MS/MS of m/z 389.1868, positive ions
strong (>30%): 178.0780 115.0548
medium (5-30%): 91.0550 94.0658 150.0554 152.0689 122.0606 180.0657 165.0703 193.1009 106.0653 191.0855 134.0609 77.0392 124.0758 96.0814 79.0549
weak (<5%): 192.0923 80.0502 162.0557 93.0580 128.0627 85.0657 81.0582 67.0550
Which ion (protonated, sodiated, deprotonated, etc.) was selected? [M+H]+. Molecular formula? C24H24N2O3. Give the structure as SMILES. O=C(c1coc(C2CCOCC2)n1)N1Cc2ccccc2C(c2ccccc2)C1. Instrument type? Bruker timsTOF Pro 2. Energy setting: 60 eV. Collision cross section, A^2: 195.1.
